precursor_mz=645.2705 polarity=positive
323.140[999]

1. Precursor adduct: [2M+H]+
2. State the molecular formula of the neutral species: C19H18N2O3
3. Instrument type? Bruker timsTOF Pro 2
4. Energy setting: 20 eV
5. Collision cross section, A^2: 262.7
